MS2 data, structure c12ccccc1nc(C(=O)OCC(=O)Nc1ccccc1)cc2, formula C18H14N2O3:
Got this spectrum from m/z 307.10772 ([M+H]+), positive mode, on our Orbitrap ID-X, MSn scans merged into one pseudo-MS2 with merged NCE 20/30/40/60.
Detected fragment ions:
146.05998|1.00 <C9H8NO+>
128.04935|0.45 <C9H6N+>
174.05493|0.31 <C10H8NO2+>
134.05978|0.26 <C8H8NO+>
104.04939|0.18 <C7H6N+>
307.10775|0.16 <C18H15N2O3+>
129.04451|0.12
77.03842|0.08 <C6H5+>
